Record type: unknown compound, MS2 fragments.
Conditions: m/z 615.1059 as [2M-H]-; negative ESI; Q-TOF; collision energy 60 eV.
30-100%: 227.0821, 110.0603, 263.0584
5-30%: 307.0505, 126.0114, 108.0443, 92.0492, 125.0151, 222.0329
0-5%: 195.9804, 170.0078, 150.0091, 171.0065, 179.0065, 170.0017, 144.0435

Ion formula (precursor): C28H25Cl2N4O8-. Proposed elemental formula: C14H13ClN2O4. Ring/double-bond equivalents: 9. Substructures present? carboxylic acid, amide, benzene ring, aryl chloride. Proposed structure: Cc1noc(C)c1CC(=O)Nc1cc(Cl)cc(C(=O)O)c1.
